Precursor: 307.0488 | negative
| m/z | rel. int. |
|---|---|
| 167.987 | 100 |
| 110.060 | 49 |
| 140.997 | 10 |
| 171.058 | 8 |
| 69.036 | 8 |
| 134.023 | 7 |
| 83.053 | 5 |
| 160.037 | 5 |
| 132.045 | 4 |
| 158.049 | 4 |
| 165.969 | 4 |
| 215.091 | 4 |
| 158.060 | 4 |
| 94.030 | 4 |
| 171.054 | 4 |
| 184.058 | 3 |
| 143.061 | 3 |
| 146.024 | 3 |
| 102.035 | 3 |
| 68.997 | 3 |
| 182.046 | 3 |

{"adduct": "[M-H]-", "neutral_mass": "308.0564", "formula": "C14H13ClN2O4", "fragments": "134.023 C7H4NO2-; 132.045 C8H6NO-; 110.060 C6H8NO-", "smiles": "Cc1noc(C)c1CC(=O)Nc1cc2c(cc1Cl)OCO2", "instrument": "Bruker timsTOF Pro 2", "collision_energy": "40 eV", "ccs": "169.2"}
